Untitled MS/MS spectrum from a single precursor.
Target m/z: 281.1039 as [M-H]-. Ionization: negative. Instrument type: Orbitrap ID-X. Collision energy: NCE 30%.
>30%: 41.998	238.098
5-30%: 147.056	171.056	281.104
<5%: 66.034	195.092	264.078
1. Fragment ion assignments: 238.098 C14H12N3O-, 171.056 C10H7N2O-, 147.056 C8H7N2O-, 66.034 C4H4N-, 41.998 CNO-
2. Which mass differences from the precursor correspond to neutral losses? CHNO (isocyanic acid) to 238.098
3. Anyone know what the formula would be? C15H14N4O2
4. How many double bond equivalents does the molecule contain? 11
5. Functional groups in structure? lactam; urea; benzene ring
6. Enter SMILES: CC(=C1C(=O)Nc2ccc(NC(N)=O)cc21)c1ccc[nH]1
